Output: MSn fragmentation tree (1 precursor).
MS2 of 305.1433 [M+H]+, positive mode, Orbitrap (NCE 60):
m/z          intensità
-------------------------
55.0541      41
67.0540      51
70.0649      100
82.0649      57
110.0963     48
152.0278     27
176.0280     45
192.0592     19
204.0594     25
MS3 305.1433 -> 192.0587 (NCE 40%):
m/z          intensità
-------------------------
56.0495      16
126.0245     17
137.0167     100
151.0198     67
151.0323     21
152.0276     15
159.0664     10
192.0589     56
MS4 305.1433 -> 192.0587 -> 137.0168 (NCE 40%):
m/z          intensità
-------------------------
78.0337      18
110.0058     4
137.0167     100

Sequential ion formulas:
C15H21N4OS+ -(C6H11NO)-> C9H10N3S+ -(C3H5N)-> C6H5N2S+
1. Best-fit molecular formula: C15H20N4OS
2. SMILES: c1cc2sc(NC3CCN(C4CCOCC4)C3)nc2cn1
